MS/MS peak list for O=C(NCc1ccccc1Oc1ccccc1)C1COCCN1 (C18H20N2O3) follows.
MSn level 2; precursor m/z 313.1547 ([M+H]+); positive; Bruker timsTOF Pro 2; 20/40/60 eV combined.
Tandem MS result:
86.0607 / 26 C4H8NO+
153.0702 / 9 C12H9+
155.0859 / 28 C12H11+
165.0703 / 16 C13H9+
183.0811 / 100 C13H11O+
200.1074 / 7 C13H14NO+
313.1554 / 8 C18H21N2O3+
